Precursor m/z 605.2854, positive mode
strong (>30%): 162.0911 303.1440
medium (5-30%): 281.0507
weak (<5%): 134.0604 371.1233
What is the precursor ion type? [2M+H]+. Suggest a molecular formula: C15H18N4O3. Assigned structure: c1cnccc1C1OCCCC1NC(=O)Nc1nocc1C. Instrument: Bruker timsTOF Pro 2. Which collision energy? stepped 20/40/60 eV. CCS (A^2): 232.6.
